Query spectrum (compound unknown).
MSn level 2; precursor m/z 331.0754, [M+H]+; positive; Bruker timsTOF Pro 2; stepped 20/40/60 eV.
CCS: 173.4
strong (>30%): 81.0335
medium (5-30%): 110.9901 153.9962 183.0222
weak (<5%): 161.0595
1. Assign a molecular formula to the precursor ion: C16H15N2O4S+
2. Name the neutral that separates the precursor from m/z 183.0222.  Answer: C9H8O2
3. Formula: C16H14N2O4S
4. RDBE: 11
5. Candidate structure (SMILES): NC(=O)c1ccc(C(=O)N(Cc2ccco2)Cc2ccco2)s1
